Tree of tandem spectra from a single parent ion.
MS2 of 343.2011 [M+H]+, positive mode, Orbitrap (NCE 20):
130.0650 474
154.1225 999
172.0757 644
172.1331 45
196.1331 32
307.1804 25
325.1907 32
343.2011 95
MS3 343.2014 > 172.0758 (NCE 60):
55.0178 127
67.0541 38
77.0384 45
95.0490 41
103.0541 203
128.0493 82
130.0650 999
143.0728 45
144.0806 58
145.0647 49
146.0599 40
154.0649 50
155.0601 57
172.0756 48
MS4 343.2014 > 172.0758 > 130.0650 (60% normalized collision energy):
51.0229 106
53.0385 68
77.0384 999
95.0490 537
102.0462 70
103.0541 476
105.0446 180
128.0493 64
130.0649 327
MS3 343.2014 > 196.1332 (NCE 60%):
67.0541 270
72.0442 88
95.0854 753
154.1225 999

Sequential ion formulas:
C20H27N2O3+ -(C9H17NO2)-> C11H10NO+ -(C2H2O)-> C9H8N+
C20H27N2O3+ -(C9H9NO)-> C11H18NO2+
formula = C20H26N2O3
smiles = O=C(O)CC1(CNC(=O)CCc2c[nH]c3ccccc23)CCCCC1
